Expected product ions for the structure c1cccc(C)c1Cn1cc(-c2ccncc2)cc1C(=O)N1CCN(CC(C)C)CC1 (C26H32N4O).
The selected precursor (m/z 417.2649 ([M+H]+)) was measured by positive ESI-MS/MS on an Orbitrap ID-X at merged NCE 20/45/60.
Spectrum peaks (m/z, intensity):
ABUNDANT (30-100%):
275.118 [C18H15N2O+] 417.265 [C26H33N4O+] 105.070 [C8H9+]
LESS ABUNDANT (5-30%):
260.094 [C17H12N2O+] 171.055 [C10H7N2O+]
LOW ABUNDANCE (0-5%):
143.154 [C8H19N2+] 169.134 [C9H17N2O+] 113.071 [C5H9N2O+] 274.110 [C18H14N2O+] 247.123 [C17H15N2+]
